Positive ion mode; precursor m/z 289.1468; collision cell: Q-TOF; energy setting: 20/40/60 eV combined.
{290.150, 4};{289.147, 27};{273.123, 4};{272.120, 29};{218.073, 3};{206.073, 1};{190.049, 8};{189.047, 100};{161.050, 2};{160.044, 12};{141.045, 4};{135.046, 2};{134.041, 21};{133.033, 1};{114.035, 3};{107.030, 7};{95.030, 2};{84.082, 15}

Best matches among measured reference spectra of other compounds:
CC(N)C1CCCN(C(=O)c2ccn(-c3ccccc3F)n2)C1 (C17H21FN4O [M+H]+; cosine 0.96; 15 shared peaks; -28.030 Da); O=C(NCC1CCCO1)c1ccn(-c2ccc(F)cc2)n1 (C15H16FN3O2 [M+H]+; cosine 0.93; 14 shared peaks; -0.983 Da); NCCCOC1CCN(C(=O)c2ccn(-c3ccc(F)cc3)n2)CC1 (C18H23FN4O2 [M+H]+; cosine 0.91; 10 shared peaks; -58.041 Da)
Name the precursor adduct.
[M+H]+
Molecule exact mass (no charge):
288.1386
Formula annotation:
C15H17FN4O
Enter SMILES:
NC1CCCN(C(=O)c2ccn(-c3cccc(F)c3)n2)C1
